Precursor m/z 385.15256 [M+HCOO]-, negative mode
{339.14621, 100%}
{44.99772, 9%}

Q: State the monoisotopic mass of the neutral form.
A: 340.1535
Q: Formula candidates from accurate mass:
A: C10H22ClFN8O2 (+1.6 ppm), C18H20N4O3 (+2.4 ppm), C10H21F5N4O3 (+2.9 ppm), C10H24N6O5S (+4.3 ppm), C13H21ClN8O (+4.9 ppm); 26 CHNOPSFCl formulas within 5 ppm
Q: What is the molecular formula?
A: C18H20N4O3
Q: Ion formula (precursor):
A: C19H21N4O5-
Q: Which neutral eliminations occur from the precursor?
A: CH2O2 (formic acid from the adduct) to 339.14621
Q: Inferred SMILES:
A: Cc1noc(C)c1CC(=O)NCC(O)c1ccc(-n2cccn2)cc1
Q: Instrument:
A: Orbitrap ID-X
Q: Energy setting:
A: NCE 15
